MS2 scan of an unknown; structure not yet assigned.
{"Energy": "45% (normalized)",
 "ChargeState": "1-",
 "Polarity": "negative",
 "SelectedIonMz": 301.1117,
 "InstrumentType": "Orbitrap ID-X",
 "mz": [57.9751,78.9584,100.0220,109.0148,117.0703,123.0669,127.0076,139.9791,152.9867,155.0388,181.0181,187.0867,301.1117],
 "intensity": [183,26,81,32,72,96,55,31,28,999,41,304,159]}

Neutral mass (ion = [M-H]-): 301.1117 + 1.0073 = 302.1190 Da.
Exam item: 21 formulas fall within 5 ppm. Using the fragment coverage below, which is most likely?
C12H16F2N4O3 -0.2 ppm, 80%
C8H15FN10S +1.3 ppm, 76%
C15H18N4OS -3.8 ppm, 99%
C15H18N4OS accounts for m/z 139.9791 as C3N4OS-, something the runner-up C12H16F2N4O3 cannot do.
Fragment-based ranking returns C15H18N4OS; error = -3.8 ppm, RDBE = 9.
Here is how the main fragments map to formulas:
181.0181 C6H5N4OS-, loss of C9H12
155.0388 C5H7N4S-, loss of C10H10O
127.0076 C3H3N4S-, loss of C12H14O
123.0669 C5H7N4-, loss of C10H10OS
117.0703 C9H9-, loss of C6H8N4OS
Proposed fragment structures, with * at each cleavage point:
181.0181 *C(=O)Nc1nnc2n1CCCS2
155.0388 *Nc1nnc2n1CCCS2
117.0703 *C(CC)c1ccccc1
Annotation: CCC(C(=O)Nc1nnc2n1CCCS2)c1ccccc1, C15H18N4OS
